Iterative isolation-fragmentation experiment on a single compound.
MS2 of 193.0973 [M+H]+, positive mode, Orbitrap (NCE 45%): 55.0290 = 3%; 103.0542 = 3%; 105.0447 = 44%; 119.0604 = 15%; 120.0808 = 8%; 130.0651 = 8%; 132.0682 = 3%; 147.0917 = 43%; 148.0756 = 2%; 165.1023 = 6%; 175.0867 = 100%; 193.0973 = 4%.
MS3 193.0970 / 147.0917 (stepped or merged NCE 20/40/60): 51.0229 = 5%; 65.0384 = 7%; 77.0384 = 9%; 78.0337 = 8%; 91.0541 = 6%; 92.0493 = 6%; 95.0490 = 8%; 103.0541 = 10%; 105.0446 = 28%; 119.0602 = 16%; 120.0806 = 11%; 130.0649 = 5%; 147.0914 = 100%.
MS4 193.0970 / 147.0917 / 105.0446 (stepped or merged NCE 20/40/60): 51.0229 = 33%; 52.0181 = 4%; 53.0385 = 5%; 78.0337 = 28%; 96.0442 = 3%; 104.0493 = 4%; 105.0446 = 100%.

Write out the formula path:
C10H13N2O2+, minus CH2O2 gives C9H11N2+, minus C3H6 gives C6H5N2+
formula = C10H12N2O2
smiles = Nc1nc2c(cc1C(=O)O)CCCC2
